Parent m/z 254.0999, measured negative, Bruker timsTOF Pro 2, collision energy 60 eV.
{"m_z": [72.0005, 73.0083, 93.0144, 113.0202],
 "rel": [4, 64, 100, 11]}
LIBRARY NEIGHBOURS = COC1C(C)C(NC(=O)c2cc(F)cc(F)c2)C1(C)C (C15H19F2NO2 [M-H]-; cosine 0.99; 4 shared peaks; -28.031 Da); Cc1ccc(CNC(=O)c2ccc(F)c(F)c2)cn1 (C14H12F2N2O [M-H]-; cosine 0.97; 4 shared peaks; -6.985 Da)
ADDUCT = [M-H]-
FORMULA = C13H15F2NO2
FRAGMENTS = 113.0202 C6H3F2-, 93.0144 C6H2F-, 73.0083 C6H-, 72.0005 C6-
SMILES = O=C(NC1CCC(O)CC1)c1cc(F)cc(F)c1
NAME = 3,5-difluoro-N-(4-hydroxycyclohexyl)benzamide
